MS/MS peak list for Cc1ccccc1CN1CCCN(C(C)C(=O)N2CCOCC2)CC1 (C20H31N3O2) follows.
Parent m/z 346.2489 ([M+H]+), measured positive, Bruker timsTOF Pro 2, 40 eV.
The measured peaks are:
* 84.0808 4
* 86.0964 6
* 98.0965 10
* 99.0919 6
* 100.0757 6
* 105.0701 100
* 112.1125 5
* 113.1080 5
* 125.1078 8
* 127.1235 5
* 131.0860 4
* 148.1125 8
* 160.1123 9
* 162.1285 9
* 174.1285 9
* 231.1862 70
